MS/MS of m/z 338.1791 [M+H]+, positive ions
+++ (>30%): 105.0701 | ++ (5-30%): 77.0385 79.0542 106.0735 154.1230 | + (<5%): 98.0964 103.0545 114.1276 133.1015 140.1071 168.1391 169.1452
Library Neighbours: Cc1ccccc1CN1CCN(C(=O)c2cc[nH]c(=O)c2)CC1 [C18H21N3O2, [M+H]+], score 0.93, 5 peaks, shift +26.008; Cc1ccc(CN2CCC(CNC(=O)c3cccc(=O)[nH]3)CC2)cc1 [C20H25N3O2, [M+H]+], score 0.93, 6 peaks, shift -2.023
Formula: C18H27NO3S
Precursor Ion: C18H28NO3S+
Diagnostic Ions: 77.0385 = phenyl
Smiles: Cc1ccccc1CS(=O)(=O)C(C)C(=O)N1CC(C)CC(C)C1
Instrument: Bruker timsTOF Pro 2
Collision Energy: 40 eV
Ccs: 172.0
